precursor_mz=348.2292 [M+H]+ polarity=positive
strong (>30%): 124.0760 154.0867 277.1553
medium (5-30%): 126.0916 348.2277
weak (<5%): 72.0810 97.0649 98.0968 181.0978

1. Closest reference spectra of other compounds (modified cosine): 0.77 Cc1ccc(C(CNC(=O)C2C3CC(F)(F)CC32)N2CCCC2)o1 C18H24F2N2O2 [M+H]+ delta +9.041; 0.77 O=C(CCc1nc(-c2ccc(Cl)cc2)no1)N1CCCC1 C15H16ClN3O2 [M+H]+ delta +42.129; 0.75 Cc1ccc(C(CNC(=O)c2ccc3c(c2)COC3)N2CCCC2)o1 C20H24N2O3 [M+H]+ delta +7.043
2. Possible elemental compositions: C18H34ClNO3 (-2.3 ppm), C19H29N3O3 (+3.0 ppm), C16H30F5NO (-8.2 ppm); 19 CHNOPSFCl formulas within 10 ppm
3. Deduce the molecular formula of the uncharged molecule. C19H29N3O3
4. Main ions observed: 277.1553 C15H21N2O3+; 154.0867 C8H12NO2+; 124.0760 C7H10NO+
5. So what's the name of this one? 2-(cyclopentylformamido)-N-[2-(5-methylfuran-2-yl)-2-(pyrrolidin-1-yl)ethyl]acetamide
6. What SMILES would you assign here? c1(C)ccc(C(CNC(=O)CNC(=O)C2CCCC2)N2CCCC2)o1
7. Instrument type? Bruker timsTOF Pro 2
8. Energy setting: 20 eV
9. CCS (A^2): 182.7
